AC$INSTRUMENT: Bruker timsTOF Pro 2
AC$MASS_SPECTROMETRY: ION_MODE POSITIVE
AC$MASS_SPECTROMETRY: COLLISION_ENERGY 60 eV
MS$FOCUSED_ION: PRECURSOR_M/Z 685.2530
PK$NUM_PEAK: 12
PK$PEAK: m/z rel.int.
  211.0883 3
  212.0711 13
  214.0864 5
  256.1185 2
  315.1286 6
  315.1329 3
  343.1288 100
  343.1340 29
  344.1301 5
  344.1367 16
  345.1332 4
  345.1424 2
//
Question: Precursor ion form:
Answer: [2M+H]+
Question: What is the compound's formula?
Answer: C18H18N2O5
Question: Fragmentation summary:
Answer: 343.1288 C18H19N2O5+; 214.0864 C13H12NO2+; 212.0711 C13H10NO2+
Question: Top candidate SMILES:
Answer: c1(-c2ccc(OC)cc2)cncc(C(=O)N2CCOC(C(=O)O)C2)c1
